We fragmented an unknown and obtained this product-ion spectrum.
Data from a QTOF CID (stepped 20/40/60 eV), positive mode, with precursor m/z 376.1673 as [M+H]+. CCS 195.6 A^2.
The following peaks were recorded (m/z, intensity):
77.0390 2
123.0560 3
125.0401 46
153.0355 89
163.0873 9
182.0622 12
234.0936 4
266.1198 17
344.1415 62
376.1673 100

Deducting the [M+H]+ adduct from the precursor gives 376.1673 - 1.0073 = 375.1600 Da.
Entry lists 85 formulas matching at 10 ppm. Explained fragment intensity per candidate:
C16H23F2N3O5 -1.5 ppm, 100%
C19H22FN3O4 +1.6 ppm, 100%
C15H21N9OS +2.8 ppm, 100%
C19H25N3O3S -4.4 ppm, 100%
Both C19H22FN3O4 and C16H23F2N3O5 annotate the same product ions, yet the formula is C19H22FN3O4 (+1.6 ppm, RDBE 10).
The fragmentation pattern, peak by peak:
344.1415 C18H19FN3O3+, loss of methanol (CH4O)
266.1198 C14H17FNO3+, loss of C5H6N2O
234.0936 C13H13FNO2+, loss of C6H10N2O2
182.0622 C9H9FNO2+, loss of C10H14N2O2
153.0355 C8H6FO2+, loss of C11H17N3O2
125.0401 C7H6FO+, loss of C12H17N3O3
Proposed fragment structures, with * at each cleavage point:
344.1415 *C1(c2nc(C3CC3)no2)CCN(Cc2ccc(C(=O)O)cc2F)CC1
266.1198 *C1(OC)CCN(Cc2ccc(C(=O)O)cc2F)CC1
234.0936 *C1(*)CCN(Cc2ccc(C(=O)O)cc2F)CC1
153.0355 *Cc1ccc(C(=O)O)cc1F
The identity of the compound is COC1(c2nc(C3CC3)no2)CCN(Cc2ccc(C(=O)O)cc2F)CC1, formula C19H22FN3O4.
